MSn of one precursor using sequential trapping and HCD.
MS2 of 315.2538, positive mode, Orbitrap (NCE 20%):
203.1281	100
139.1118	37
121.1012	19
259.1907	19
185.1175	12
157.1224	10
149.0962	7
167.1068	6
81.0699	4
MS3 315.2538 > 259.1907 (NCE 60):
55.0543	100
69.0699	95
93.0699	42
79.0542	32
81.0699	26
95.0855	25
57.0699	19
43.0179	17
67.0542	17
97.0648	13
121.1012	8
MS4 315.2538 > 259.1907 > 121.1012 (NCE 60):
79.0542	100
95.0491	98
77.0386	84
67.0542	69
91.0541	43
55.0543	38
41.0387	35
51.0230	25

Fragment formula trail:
C18H35O4+ -(C4H8)-> C14H27O4+ -(C5H14O4)-> C9H13+
Identify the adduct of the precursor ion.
[M+H]+
Elemental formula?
C18H34O4
Chemical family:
Fatty acid esters
Library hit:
Dibutyl sebacate
Inferred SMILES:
CCCCOC(=O)CCCCCCCCC(=O)OCCCC
